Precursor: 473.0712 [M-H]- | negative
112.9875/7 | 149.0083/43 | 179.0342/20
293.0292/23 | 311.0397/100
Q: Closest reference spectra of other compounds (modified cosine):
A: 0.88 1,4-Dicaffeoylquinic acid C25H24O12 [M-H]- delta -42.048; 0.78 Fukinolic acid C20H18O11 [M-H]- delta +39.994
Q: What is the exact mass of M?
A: 474.0798
Q: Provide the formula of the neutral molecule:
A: C22H18O12
Q: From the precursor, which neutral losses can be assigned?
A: C9H6O3 (a caffeoyl unit) to 311.0397
Q: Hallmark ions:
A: 179.0342 = caffeate
Q: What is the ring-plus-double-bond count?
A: 14
Q: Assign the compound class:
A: Tetracarboxylic acids and derivatives
Q: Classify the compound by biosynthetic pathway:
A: Shikimates and Phenylpropanoids; Phenylpropanoids (C6-C3)
Q: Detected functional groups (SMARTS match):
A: carboxylic acid; ester; phenol; benzene ring
Q: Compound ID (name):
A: Chicoric acid
Q: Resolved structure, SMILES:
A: O=C(C=Cc1ccc(O)c(O)c1)OC(C(=O)O)C(OC(=O)C=Cc1ccc(O)c(O)c1)C(=O)O
Q: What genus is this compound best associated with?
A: Echinacea
Q: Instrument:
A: Orbitrap ID-X
Q: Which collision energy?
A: NCE 15%
